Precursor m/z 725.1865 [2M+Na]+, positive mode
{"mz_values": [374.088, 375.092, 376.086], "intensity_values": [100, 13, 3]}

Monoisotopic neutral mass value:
351.0986
Elemental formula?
C16H18ClN3O4
Which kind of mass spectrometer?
Bruker timsTOF Pro 2
Which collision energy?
20 eV
CCS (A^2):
242.7
